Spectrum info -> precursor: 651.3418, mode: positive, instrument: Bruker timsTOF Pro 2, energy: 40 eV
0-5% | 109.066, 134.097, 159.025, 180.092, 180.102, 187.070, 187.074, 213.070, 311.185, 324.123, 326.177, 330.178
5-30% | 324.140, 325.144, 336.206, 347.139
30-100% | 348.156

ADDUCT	[2M+H]+
FORMULA	C20H23NO3
PRECURSOR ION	C40H47N2O6+
FRAGMENTS	180.102 C10H14NO2+
SMILES	CCc1ccc(CC(=O)NC(C)(Cc2ccccc2)C(=O)O)cc1
